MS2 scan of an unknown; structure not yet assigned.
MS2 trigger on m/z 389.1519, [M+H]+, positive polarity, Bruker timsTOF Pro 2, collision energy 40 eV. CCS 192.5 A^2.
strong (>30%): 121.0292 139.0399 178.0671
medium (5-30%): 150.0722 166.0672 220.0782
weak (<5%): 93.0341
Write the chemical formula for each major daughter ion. 220.0782 C12H11FNO2+, 178.0671 C10H9FNO+, 166.0672 C9H9FNO+, 150.0722 C9H9FN+. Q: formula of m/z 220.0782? C12H11FNO2+. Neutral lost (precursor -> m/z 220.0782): C8H11NO3. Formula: C20H21FN2O5. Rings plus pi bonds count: 11. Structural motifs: carboxylic acid; amide; lactam; benzene ring; furan; aryl fluoride. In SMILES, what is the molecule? N1(CCC(=O)N(C)Cc2cc(C(=O)O)c(C)o2)C(=O)CCc2cc(F)ccc21.
